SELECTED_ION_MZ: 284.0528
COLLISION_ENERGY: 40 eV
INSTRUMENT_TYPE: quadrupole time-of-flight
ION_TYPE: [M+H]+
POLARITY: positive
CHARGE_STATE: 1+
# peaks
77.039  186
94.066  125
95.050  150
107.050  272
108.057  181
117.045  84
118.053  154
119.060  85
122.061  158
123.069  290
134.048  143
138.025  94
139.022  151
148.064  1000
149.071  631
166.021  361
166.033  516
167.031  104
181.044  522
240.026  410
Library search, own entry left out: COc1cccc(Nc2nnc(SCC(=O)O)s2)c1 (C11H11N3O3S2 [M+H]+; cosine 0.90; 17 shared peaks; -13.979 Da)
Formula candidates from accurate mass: C11H13N3O2S2 (+2.1 ppm), C7H14Cl2F3N3O (-3.8 ppm), C11H7F6NO (+8.3 ppm); 44 CHNOPSFCl formulas within 10 ppm
Proposed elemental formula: C11H13N3O2S2
Compound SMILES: O(C)c1cccc(Nc2nnc(SCCO)s2)c1
